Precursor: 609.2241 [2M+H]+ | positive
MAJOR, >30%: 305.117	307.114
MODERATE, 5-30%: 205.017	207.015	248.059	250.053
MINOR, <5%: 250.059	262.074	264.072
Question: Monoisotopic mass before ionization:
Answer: 304.1091
Question: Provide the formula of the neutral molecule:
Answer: C15H17ClN4O
Question: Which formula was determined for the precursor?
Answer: C30H35Cl2N8O2+
Question: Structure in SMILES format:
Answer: CC1CNCCN1C(=O)c1ccn(-c2ccccc2Cl)n1
Question: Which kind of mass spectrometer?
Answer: Bruker timsTOF Pro 2
Question: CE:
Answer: 40 eV
Question: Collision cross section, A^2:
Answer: 244.7
